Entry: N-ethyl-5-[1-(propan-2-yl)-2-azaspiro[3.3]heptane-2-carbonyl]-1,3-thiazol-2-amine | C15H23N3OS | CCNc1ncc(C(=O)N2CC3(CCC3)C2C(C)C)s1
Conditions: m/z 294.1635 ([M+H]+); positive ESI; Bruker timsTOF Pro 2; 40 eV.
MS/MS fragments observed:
72.999 0.042
88.022 0.113
96.082 0.042 = C6H10N+
101.017 0.268 = C3H5N2S+
114.001 0.080 = C4H4NOS+
126.996 0.062 = C4H3N2OS+
128.029 0.055 = C4H6N3S+
128.041 0.093 = C5H8N2S+
129.012 0.077 = C4H5N2OS+
129.049 0.123 = C5H9N2S+
144.023 0.046
156.023 0.405 = C5H6N3OS+
172.055 0.074 = C6H10N3OS+
184.054 1.000 = C7H10N3OS+
266.133 0.048 = C13H20N3OS+
